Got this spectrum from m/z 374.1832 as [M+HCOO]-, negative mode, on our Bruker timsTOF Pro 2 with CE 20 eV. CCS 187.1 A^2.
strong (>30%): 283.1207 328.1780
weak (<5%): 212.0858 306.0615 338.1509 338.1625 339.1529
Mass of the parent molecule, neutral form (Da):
329.1852
Parent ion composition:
C18H24N5O4-
Which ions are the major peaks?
328.1780 C17H22N5O2-; 283.1207 C15H15N4O2-
m/z 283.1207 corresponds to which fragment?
C15H15N4O2-
Which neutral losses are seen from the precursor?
CH2O2 (formic acid from the adduct) to 328.1780
Molecular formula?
C17H23N5O2
Sum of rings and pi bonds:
9
Structural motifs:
amide; urea; benzene ring; pyrazole
Give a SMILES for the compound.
c1cc(CNC(=O)NC(C)C(=O)N(C)C)cc(-c2cnn(C)c2)c1
What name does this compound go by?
(2S)-N,N-dimethyl-2-[({[3-(1-methyl-1H-pyrazol-4-yl)phenyl]methyl}carbamoyl)amino]propanamide
